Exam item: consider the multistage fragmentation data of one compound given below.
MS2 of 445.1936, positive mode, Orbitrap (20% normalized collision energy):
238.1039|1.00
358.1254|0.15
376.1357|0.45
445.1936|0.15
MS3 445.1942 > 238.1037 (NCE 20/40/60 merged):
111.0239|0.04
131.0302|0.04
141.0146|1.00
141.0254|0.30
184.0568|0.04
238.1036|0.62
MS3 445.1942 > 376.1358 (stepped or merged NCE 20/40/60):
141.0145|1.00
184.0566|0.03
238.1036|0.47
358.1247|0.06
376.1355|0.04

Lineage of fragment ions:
C24H27F2N2O4+ -(C11H13NO3)-> C13H14F2NO+
{"adduct": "[M+H]+", "formula": "C24H26F2N2O4", "smiles": "O(CC1CCCN(C(=O)c2ccc(F)c(F)c2)C1)c1ccc(C(=O)N2CCOCC2)cc1"}
